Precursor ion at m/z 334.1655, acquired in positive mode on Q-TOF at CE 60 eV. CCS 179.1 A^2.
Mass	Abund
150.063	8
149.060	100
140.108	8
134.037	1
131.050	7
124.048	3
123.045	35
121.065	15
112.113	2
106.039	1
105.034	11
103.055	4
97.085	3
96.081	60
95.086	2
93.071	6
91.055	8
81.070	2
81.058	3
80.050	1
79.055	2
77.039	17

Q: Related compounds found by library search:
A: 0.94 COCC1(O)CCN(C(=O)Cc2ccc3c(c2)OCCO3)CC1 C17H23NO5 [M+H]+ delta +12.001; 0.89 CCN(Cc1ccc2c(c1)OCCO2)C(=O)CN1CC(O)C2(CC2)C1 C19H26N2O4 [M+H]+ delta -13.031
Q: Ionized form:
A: [M+H]+
Q: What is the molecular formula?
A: C18H23NO5
Q: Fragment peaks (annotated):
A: 149.060 C9H9O2+; 123.045 C7H7O2+; 121.065 C8H9O+; 96.081 C6H10N+; 77.039 C6H5+
Q: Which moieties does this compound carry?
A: carboxylic acid; amide; benzene ring; piperidine
Q: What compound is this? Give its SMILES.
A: O=C(O)CCC1CCCN(C(=O)Cc2ccc3c(c2)OCCO3)C1
